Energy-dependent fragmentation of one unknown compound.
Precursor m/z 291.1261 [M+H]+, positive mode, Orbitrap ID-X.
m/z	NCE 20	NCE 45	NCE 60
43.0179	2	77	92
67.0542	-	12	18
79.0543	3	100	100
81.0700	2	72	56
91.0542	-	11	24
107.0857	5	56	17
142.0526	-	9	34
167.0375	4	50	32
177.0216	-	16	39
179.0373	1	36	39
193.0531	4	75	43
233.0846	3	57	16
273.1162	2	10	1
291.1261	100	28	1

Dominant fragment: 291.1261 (C16H20ClN2O+) at low energy, 79.0543 (C6H7+) at high energy.
formula: C16H19ClN2O
smiles: Cc1c(N2C3CCC2CC(C)(O)C3)ccc(C#N)c1Cl
